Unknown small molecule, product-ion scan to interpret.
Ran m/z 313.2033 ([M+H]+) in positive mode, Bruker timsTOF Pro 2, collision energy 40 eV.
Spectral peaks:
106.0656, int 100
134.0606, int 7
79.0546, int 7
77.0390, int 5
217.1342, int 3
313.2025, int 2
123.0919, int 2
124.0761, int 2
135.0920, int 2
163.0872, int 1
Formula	C18H24N4O
Smiles	c1cc(CC)cc(C(=O)N2CCC(c3cnn(CC)c3)CC2)n1
